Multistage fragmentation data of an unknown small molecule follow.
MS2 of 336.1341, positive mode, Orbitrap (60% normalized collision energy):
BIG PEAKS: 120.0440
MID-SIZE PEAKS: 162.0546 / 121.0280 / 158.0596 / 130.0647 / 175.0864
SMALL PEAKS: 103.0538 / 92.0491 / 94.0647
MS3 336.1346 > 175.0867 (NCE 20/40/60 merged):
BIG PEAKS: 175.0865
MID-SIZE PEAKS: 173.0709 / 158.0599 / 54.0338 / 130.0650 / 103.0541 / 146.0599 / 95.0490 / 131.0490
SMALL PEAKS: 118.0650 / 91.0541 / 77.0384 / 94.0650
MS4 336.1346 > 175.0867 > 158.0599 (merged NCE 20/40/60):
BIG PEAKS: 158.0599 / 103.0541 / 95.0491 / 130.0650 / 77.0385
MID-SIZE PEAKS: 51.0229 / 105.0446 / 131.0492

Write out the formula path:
C19H18N3O3+ -(C9H7NO2)-> C10H11N2O+ -(H3N)-> C10H8NO+
Q: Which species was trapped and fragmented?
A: [M+H]+
Q: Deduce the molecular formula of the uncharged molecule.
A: C19H17N3O3
Q: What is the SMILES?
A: CC(=O)Nc1ccc(C(=O)NCc2cncc(-c3ccco3)c2)cc1
